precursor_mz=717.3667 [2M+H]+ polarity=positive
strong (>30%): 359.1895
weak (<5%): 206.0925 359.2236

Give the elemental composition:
C19H23FN4O2
What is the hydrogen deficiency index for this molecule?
10
Canonical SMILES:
CC(CC(=O)N1CCC(c2nc(C(N)=O)c[nH]2)CC1)c1ccccc1F
Instrument:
Bruker timsTOF Pro 2
Collision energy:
20 eV
Collision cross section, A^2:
257.0
